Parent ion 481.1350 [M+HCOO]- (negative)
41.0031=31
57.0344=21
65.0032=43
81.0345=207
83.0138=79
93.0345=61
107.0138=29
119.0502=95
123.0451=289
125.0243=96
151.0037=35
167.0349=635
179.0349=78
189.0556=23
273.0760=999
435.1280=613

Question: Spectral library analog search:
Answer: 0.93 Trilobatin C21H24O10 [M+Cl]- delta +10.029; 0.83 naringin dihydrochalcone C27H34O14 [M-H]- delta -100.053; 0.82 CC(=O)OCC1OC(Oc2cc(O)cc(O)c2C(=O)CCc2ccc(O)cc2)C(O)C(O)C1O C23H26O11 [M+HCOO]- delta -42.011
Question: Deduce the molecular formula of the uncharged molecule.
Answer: C21H24O10
Question: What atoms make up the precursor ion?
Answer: C22H25O12-
Question: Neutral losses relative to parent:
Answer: CH2O2 (formic acid from the adduct) to 435.1280
Question: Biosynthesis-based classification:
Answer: Shikimates and Phenylpropanoids > Flavonoids > Chalcones
Question: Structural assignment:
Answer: O=C(CCc1ccc(O)cc1)c1c(O)cc(O)cc1OC1OC(CO)C(O)C(O)C1O
Question: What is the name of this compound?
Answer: Phlorizin
Question: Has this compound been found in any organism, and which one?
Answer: Malus pumila, Malus domestica and 12 more
Question: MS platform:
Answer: Orbitrap ID-X, MSn scans merged into one pseudo-MS2
Question: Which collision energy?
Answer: NCE 15/20/40/60 merged
